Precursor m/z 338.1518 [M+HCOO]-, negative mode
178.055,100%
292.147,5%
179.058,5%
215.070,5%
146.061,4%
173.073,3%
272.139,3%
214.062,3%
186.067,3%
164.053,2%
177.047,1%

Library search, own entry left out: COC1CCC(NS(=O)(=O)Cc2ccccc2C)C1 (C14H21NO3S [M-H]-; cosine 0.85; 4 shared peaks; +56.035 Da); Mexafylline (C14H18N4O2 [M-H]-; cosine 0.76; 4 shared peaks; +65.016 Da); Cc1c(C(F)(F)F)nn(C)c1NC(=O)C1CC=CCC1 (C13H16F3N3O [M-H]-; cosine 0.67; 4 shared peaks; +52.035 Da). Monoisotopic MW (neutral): 293.1540. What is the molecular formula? C15H20FN3O2. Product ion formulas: 292.147 C15H19FN3O2-; 178.055 C9H7FN2O-; 146.061 C9H8NO-. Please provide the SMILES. CCC(C)NC(=O)CNc1cc2c(cc1F)NC(=O)CC2. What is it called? N-(butan-2-yl)-2-[(7-fluoro-2-oxo-1,2,3,4-tetrahydroquinolin-6-yl)amino]acetamide. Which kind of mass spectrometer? Bruker timsTOF Pro 2. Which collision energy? 40 eV. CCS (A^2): 179.8.
